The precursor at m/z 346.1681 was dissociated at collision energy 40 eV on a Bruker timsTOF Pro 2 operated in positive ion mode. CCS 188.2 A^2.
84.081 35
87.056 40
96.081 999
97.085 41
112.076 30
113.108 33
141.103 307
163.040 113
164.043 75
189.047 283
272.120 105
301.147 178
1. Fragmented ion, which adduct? [M+H]+
2. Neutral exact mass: 345.1601
3. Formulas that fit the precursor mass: C17H20FN5O2 (+2.1 ppm), C17H23N5OS (-4.4 ppm), C16H24FNO6 (+6.0 ppm); 50 CHNOPSFCl formulas within 10 ppm
4. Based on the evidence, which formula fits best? C17H20FN5O2
5. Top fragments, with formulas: 301.147 C16H18FN4O+, 272.120 C15H15FN3O+, 189.047 C10H6FN2O+, 141.103 C7H13N2O+, 113.108 C6H13N2+, 96.081 C6H10N+, 87.056 C3H7N2O+, 84.081 C5H10N+
6. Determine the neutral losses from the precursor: CH3NO (formamide (or NH3 + CO)) to 301.147
7. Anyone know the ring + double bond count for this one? 10
8. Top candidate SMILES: NC(=O)CN1CCCC(NC(=O)c2ccn(-c3ccc(F)cc3)n2)C1
